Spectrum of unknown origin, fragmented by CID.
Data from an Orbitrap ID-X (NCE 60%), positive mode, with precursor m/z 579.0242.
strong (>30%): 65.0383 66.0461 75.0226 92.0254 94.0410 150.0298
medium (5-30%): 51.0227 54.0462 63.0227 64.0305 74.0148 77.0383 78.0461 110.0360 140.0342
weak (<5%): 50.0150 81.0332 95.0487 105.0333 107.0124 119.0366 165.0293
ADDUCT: [M]+
FRAGMENTS: 140.0342 C6H6NO3+, 119.0366 C7H5NO+, 107.0124 C6H3O2+, 105.0333 C7H5O+, 78.0461 C6H6+, 77.0383 C6H5+, 75.0226 C6H3+, 74.0148 C6H2+
DIAGNOSTIC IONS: 77.0383 = phenyl
FORMULA: C20H15N6O11S2+
NAME: WST-8
SMILES: c1(-c2nn(-c3ccc([N+](=O)[O-])cc3)[n+](-c3ccc([N+](=O)[O-])cc3OC)n2)ccc(S(=O)(=O)O)cc1S(=O)(=O)O
